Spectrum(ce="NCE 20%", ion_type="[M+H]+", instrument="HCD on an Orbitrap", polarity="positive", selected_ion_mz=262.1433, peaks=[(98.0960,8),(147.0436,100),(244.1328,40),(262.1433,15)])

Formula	C15H19NO3
Smiles	CC1(O)CCCN(C(=O)c2ccc3c(c2)CCO3)C1
